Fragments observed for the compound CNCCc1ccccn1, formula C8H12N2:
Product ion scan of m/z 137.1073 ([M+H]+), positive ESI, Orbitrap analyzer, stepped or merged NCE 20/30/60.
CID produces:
ions = [(44.0495,45,"C2H6N+"),(53.0386,4),(86.0035,3),(94.0651,100,"C6H8N+"),(106.0653,13,"C7H8N+"),(137.1077,11,"C8H13N2+")]
